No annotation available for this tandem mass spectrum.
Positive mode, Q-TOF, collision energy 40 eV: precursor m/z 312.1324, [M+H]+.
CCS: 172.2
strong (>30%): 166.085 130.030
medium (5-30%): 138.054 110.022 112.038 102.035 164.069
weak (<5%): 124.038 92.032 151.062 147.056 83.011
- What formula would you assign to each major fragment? 166.085 C7H11F3N+; 138.054 C5H7F3N+; 130.030 C8H4NO+; 112.038 C3H5F3N+; 110.022 C3H3F3N+
- Looking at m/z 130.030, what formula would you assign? C8H4NO+
- Formula: C15H16F3N3O
- Annotated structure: C(F)(F)(F)CN1CCC(NC(=O)c2ccc(C#N)cc2)CC1
- Known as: 4-cyano-N-[1-(2,2,2-trifluoroethyl)piperidin-4-yl]benzamide
